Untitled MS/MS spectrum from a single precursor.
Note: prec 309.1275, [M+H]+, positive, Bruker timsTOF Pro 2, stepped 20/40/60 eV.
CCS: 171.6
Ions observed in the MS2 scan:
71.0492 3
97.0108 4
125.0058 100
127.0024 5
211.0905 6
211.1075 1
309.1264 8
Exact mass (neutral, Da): 308.1195
What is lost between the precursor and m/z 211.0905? C5H6O2
What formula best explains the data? C15H20N2O3S
Degree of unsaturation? 7
Which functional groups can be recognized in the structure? amide, piperazine, thiophene
SMILES: C1CN(C(=O)c2ccc(C)s2)CCN1C(=O)C1CCCO1
Library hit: 1-(5-methylthiophene-2-carbonyl)-4-(oxolane-2-carbonyl)piperazine
